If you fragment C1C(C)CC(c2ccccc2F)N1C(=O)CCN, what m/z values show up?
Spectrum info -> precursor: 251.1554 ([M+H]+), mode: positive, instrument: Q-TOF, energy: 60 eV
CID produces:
109.0451,100
115.0545,39
133.0451,32
135.0608,27
123.0606,17
147.0601,15
83.0292,14
103.0544,11
146.0532,10
128.0618,9
148.0677,9
77.0386,6
CCS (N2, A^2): 156.9
